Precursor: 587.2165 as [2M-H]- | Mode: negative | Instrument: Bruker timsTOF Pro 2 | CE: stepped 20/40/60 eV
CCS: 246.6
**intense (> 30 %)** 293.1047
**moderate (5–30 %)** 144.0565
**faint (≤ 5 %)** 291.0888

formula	C16H14N4O2
smiles	O=C(Nc1cccc(CO)c1)c1cccc(-c2ncn[nH]2)c1
